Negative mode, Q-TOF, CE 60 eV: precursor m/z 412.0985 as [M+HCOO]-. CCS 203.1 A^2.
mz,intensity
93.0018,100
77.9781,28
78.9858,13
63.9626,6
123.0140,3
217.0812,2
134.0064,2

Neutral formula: C16H21N3O3S2. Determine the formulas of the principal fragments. 93.0018 C2H5O2S-; 78.9858 CH3O2S-; 77.9781 CH2O2S-. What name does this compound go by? 4-(1,3-benzothiazol-2-yl)-N-(2-methanesulfonylethyl)piperidine-1-carboxamide. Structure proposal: CS(=O)(=O)CCNC(=O)N1CCC(c2nc3ccccc3s2)CC1.
